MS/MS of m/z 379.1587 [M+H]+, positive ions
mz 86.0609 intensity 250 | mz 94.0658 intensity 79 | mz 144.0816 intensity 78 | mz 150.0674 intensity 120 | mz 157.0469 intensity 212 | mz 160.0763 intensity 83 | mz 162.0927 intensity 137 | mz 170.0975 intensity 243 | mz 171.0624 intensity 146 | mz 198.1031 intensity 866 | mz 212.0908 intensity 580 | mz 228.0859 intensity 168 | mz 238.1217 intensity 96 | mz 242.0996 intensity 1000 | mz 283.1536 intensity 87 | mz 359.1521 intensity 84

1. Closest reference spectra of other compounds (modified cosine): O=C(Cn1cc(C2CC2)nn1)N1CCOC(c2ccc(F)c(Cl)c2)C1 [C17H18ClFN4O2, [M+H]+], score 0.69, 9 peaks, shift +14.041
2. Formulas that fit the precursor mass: C18H20F2N4O3 (+2.8 ppm), C19H27N2O2PS (-4.4 ppm), C15H27ClN4O3S (+5.8 ppm), C21H27FOS2 (+7.1 ppm); 109 CHNOPSFCl formulas within 10 ppm
3. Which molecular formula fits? C18H20F2N4O3
4. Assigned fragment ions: 242.0996 C12H14F2NO2+; 157.0469 C8H7F2O+; 86.0609 C4H8NO+
5. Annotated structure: O=C(Cn1cc(C2CC2)nn1)N1CCOC(c2cccc(OC(F)F)c2)C1
6. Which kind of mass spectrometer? Bruker timsTOF Pro 2
7. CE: 40 eV
8. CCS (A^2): 184.7
